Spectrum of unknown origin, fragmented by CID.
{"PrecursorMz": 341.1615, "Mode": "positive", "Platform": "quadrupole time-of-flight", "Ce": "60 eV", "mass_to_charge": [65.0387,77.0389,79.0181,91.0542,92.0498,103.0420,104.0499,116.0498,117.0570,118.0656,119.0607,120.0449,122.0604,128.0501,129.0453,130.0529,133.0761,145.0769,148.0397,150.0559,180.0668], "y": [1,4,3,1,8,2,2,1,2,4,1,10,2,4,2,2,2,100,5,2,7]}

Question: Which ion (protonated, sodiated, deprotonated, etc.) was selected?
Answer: [M+H]+
Question: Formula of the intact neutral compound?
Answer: C18H20N4O3
Question: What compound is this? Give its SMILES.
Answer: COC(=O)c1c(C)[nH]c(C(=O)NCc2nc3ccccc3n2C)c1C
Question: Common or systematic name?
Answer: methyl 2,4-dimethyl-5-{[(1-methyl-1H-1,3-benzodiazol-2-yl)methyl]carbamoyl}-1H-pyrrole-3-carboxylate
